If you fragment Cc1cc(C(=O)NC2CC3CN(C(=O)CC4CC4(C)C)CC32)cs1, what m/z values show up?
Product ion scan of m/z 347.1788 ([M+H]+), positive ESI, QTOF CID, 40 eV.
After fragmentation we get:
+++, >30% | 125.006 [C6H5OS+]
++, 5-30% | 96.082 [C6H10N+],97.012 [C5H5S+],237.107 [C12H17N2OS+]
+, <5% | 152.053 [C8H10NS+]
Collision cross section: 184.3
